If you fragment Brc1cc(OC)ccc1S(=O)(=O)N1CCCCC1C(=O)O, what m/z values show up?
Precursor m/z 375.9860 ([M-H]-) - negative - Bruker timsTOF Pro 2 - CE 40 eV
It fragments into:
LARGE: 78.9189
MEDIUM: 179.0254,114.0095
Ion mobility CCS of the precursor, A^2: 175.0
